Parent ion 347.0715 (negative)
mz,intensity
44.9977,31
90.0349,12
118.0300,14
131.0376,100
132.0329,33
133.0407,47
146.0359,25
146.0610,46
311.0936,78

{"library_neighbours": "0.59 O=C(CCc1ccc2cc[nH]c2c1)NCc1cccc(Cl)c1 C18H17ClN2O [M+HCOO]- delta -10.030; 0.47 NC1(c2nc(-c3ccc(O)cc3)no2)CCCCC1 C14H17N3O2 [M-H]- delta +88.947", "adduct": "[M+Cl]-", "neutral_mass": "312.1023", "candidate_formulas": "C16H13FN4O2 (-0.5 ppm), C16H21FOS2 (+1.0 ppm), C13H22F2O2S2 (-2.7 ppm), C19H12N4O (+3.2 ppm); 27 CHNOPSFCl formulas within 5 ppm", "formula": "C16H13FN4O2", "neutral_losses": "ClH (hydrogen chloride) to 311.0936", "groups": "amide; benzene ring; aryl fluoride", "smiles": "CC(C(=O)Nc1ccc(F)cc1)n1nnc2ccccc2c1=O", "instrument": "Orbitrap ID-X, MSn scans merged into one pseudo-MS2", "collision_energy": "merged NCE 15/20/40/60"}
